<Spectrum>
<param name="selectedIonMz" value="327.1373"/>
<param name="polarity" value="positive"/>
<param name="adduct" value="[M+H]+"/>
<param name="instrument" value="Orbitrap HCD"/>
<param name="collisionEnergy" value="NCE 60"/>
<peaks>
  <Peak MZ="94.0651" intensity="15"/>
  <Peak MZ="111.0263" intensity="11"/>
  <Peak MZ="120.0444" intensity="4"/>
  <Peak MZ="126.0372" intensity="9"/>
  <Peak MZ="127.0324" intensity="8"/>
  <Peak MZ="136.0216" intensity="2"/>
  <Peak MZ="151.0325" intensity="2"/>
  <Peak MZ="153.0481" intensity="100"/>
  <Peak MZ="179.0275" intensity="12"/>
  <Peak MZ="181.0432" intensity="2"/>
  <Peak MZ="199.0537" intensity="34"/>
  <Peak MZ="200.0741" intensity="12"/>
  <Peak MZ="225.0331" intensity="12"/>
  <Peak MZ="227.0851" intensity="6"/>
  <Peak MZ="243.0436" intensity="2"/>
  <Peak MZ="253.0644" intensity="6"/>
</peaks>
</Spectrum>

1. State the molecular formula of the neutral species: C15H22N2O4S
2. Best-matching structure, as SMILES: O(CC)C(=O)C1CCc2nc(NC(=O)OC(C)(C)C)sc2C1
